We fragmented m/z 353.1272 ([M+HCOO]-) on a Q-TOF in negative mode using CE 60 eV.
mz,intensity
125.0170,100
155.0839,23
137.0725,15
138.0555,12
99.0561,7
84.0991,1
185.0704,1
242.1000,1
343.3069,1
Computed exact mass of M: 308.1292. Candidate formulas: C16H21ClN2O2 (-0.5 ppm), C13H24O6S (-1.2 ppm), C11H21ClF4N2O (+3.7 ppm), C14H20N4O2S (-5.5 ppm); 34 CHNOPSFCl formulas within 10 ppm. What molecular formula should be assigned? C16H21ClN2O2. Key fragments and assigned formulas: 155.0839 C7H11N2O2-, 137.0725 C7H9N2O-, 125.0170 C7H6Cl-. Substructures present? amide, benzene ring, aryl chloride. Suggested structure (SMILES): CC(Cc1ccccc1Cl)NC(=O)CNC(=O)C1CC1C.
